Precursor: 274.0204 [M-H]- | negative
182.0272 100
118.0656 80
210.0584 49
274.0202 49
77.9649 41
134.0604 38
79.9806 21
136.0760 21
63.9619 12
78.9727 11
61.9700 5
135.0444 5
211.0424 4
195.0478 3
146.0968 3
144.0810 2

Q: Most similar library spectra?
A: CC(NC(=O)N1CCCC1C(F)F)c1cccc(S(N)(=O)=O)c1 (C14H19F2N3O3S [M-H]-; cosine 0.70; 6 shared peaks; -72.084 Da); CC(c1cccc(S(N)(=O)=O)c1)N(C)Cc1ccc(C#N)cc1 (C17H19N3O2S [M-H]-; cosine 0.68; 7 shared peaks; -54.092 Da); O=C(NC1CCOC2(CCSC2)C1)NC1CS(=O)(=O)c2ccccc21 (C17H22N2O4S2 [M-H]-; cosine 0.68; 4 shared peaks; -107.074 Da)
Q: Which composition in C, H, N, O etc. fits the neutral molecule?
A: C10H13NO4S2
Q: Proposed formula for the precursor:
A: C10H12NO4S2-
Q: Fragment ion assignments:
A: 210.0584 C10H12NO2S-; 182.0272 C8H8NO2S-; 79.9806 H2NO2S-; 77.9649 NO2S-; 63.9619 O2S-
Q: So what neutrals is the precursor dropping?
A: O2S (sulfur dioxide) to 210.0584
Q: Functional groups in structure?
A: sulfone, sulfonamide, benzene ring
Q: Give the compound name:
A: meticrane
Q: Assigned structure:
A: Cc1cc2c(cc1S(N)(=O)=O)S(=O)(=O)CCC2
Q: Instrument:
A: Orbitrap ID-X
Q: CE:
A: NCE 45
